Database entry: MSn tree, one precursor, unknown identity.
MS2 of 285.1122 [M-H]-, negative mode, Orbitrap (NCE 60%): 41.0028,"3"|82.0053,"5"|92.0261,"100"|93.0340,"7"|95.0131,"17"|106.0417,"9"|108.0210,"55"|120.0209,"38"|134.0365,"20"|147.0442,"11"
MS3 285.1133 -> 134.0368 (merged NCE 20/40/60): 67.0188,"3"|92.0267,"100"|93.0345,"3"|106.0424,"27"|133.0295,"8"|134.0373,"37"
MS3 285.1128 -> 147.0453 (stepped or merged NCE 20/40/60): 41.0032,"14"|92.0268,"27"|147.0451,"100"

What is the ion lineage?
C17H17O4- -(C9H11O2)-> C8H6O2-
C17H17O4- -(C8H10O2)-> C9H7O2-
{"formula": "C17H18O4", "class": "Linear 1,3-diarylpropanoids", "smiles": "COc1cccc(OC)c1CCC(=O)c1ccc(O)cc1", "name": "Cochinchinenin A"}
